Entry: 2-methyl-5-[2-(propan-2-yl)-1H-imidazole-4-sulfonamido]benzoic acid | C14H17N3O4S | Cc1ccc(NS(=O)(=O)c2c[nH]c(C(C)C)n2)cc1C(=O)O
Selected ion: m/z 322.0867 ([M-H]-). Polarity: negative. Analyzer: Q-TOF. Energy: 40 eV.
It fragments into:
104.051   9
108.068   56
109.040   27
109.079   25
124.064   100
148.041   10
173.040   15
209.044   4
